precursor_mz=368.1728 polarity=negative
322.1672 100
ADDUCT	[M+HCOO]-
FORMULA	C18H21N5O
FRAGMENTS	322.1672 C18H20N5O-
SMILES	C(CC(C)C)(C(=O)Nc1cccc(-c2ncn[nH]2)c1)n1cccc1
INSTRUMENT	Orbitrap ID-X
COLLISION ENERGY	NCE 15
